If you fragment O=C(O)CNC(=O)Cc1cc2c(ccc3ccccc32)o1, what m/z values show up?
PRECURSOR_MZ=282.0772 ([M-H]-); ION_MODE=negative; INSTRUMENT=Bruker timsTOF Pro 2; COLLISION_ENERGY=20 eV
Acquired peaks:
74.0252 100 C2H4NO2-
181.0654 11 C13H9O-
207.0452 43 C14H7O2-
238.0882 74 C15H12NO2-
282.0779 66 C16H12NO4-
